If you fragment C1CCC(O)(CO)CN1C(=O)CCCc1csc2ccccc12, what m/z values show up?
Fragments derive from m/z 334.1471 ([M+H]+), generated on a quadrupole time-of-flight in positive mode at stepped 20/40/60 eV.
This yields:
114.092 = 100 "C6H12NO+"; 96.082 = 90 "C6H10N+"; 147.027 = 70 "C9H7S+"; 203.053 = 66 "C12H11OS+"; 334.147 = 56 "C18H24NO3S+"; 132.103 = 54 "C6H14NO2+"; 175.058 = 23 "C11H11S+"; 185.043 = 21 "C12H9S+"; 316.136 = 18 "C18H22NO2S+"; 84.081 = 17 "C5H10N+"; 161.043 = 11 "C10H9S+"; 142.078 = 8
